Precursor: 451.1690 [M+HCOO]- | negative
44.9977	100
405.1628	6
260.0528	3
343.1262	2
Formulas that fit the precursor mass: C22H28FO4P (-0.3 ppm), C21H24F2N2O4 (+0.9 ppm), C21H27FN2O3S (-4.5 ppm); 66 CHNOPSFCl formulas within 5 ppm. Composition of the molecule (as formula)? C21H24F2N2O4. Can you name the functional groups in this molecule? alcohol; urea; benzene ring; piperidine; aryl fluoride. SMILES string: O=C(NCc1ccc(Oc2ccccc2F)c(F)c1)N1CCC(OCCO)CC1. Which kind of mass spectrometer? Orbitrap ID-X, MSn scans merged into one pseudo-MS2. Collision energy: NCE 15/20/40/60 merged.
